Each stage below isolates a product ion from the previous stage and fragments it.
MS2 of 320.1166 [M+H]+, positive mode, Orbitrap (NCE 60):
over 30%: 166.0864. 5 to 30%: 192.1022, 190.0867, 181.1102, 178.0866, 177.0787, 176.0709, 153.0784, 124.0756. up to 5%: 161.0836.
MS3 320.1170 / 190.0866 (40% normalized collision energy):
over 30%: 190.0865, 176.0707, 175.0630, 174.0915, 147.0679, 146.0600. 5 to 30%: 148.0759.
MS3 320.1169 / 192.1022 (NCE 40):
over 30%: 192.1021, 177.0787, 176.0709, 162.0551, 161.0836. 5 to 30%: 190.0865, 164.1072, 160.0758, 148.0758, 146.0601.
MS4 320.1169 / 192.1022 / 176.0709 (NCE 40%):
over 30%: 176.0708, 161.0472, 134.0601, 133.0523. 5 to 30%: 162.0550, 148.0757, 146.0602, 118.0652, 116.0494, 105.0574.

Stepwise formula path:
C13H22NO6S+, minus C2H10O4S gives C11H12NO2+
C13H22NO6S+, minus C2H8O4S gives C11H14NO2+, minus CH4 gives C10H10NO2+
FORMULA	C13H21NO6S
SMILES	CCN(CC(O)CS(=O)(=O)O)c1cc(OC)cc(OC)c1
NAME	DAOS
